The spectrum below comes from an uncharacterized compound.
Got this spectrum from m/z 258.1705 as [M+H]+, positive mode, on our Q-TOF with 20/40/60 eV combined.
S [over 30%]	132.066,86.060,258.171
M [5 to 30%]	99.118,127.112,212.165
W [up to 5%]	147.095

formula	C13H23NO4
smiles	C(=O)(C(CCC)CCC)N1CCOC(C(=O)O)C1
